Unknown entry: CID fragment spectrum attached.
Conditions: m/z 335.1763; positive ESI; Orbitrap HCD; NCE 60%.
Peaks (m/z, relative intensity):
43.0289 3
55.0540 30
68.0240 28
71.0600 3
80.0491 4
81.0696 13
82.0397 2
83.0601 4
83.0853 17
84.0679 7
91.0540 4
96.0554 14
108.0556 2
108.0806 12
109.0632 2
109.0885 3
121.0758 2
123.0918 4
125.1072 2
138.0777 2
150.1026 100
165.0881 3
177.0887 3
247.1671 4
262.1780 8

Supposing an [M+H]+ ion, M works out to 335.1763 - 1.0073 = 334.1690 Da.
Considering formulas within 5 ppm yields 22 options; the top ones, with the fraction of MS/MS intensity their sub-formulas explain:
C14H22N8S +0.6 ppm, 100%
C12H24FN6O2P +2.3 ppm, 94%
C11H23FN8OS -2.8 ppm, 99%
C11H20F2N8O2 +3.9 ppm, 99%
Looks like C14H22N8S is the answer: fragments fit, +0.6 ppm, RDBE 8.
Formulas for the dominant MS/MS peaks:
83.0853 C6H11+, loss of C8H12N8S
81.0696 C6H9+, loss of C8H14N8S
68.0240 C2H2N3+, loss of C12H21N5S
55.0540 C4H7+, loss of C10H16N8S
Assign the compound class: Organoheterocyclic compounds > Triazines > Aminotriazines
The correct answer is 4-(AZEPAN-1-YL)-N,N-DIMETHYL-6-[3-(METHYLSULFANYL)-1H-1,2,4-TRIAZOL-1-YL]-1,3,5-TRIAZIN-2-AMINE, C14H22N8S, SMILES C1CCCCN(c2nc(N(C)C)nc(-n3cnc(SC)n3)n2)C1.
